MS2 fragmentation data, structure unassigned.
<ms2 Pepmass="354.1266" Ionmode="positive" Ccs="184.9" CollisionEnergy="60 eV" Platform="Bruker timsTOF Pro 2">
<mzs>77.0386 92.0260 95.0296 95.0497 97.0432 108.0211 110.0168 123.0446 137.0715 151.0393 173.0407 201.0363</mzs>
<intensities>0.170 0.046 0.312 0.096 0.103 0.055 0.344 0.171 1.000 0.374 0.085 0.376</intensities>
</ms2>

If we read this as [M+H]+, the neutral should be 354.1266 - 1.0073 = 353.1193 Da.
Elemental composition C16H17F2N3O4 (+1.7 ppm, RDBE 9), picked from 83 formulas within 10 ppm.
Assign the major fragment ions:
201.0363 C9H7F2O3+, loss of C7H11N3O
151.0393 C8H7O3+, loss of C8H11F2N3O
137.0715 C7H9N2O+, loss of C9H9F2NO3
123.0446 C7H7O2+, loss of C9H11F2N3O2
77.0386 C6H5+, loss of C10H13F2N3O4; phenyl
Structure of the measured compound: 3-(difluoromethoxy)-4-methoxy-N-({5H,6H,7H-pyrazolo[3,2-b][1,3]oxazin-2-yl}methyl)benzamide, C16H17F2N3O4, COc1ccc(C(=O)NCc2cc3n(n2)CCCO3)cc1OC(F)F.
